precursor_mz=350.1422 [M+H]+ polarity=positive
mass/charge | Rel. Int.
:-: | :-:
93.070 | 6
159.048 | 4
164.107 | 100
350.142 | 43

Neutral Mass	349.1348
Formula	C18H23NO4S
Fragments	164.107 C10H14NO+; 159.048 C7H11O2S+; 93.070 C7H9+
Smiles	c1cc2c(c(OC)c1)CCN(C(=O)C1CC13CCS(=O)(=O)CC3)C2
Instrument	Orbitrap ID-X
Collision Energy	NCE 20%
